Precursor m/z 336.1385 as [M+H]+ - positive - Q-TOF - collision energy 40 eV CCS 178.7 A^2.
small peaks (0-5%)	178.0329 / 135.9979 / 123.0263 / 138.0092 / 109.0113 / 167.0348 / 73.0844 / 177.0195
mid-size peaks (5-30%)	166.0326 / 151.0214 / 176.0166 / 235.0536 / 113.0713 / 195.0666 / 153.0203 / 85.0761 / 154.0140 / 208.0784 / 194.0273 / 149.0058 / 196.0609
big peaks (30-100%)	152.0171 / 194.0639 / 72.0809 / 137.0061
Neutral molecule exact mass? 335.1304
Which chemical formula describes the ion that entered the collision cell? C16H22N3O3S+
What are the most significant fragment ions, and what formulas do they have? 194.0639 C10H12NOS+, 152.0171 C7H6NOS+, 72.0809 C4H10N+
Which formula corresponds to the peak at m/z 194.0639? C10H12NOS+
Seeing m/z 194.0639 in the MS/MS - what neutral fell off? C6H10N2O2
Predicted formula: C16H21N3O3S
RDBE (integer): 8
Contained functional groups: amide, lactam, thioether, benzene ring, piperazine
What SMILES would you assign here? CC(C)NC(=O)CSc1ccccc1C(=O)N1CCNC(=O)C1
